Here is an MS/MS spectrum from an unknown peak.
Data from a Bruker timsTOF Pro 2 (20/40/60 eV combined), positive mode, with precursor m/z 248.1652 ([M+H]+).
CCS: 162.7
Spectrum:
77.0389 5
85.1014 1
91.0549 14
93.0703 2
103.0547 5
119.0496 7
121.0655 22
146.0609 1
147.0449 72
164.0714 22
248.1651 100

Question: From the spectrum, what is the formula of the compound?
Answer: C15H21NO2
Question: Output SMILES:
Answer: CCC(CC)CNC(=O)c1ccc2c(c1)CCO2
